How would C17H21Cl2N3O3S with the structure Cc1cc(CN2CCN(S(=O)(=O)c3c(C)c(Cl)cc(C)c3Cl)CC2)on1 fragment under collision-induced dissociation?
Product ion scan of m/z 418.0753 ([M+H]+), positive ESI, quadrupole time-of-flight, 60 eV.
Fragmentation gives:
96.045, 100
139.087, 85
85.076, 65
98.060, 33
97.076, 25
111.056, 25
68.049, 19
83.060, 17
Ion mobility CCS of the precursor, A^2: 194.1
